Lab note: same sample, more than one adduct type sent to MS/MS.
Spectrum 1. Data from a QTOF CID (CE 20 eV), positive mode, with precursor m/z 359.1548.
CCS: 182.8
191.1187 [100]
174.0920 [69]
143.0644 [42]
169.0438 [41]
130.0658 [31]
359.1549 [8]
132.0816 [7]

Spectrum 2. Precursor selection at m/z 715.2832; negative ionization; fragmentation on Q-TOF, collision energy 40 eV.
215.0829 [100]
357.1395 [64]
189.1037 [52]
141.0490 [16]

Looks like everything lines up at 358.1475 from 359.1548 as [M+H]+; 358.1452 from 715.2832 as [2M-H]- neutral.
1. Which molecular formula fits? C18H22N4O2S
2. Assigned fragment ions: from the [M+H]+ precursor, 191.1187 C11H15N2O+; 174.0920 C11H12NO+; 169.0438 C7H9N2OS+; 143.0644 C6H11N2S+; 130.0658 C9H8N+
3. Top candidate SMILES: CCCc1cnc(NC(=O)NC(CO)Cc2c[nH]c3ccccc23)s1
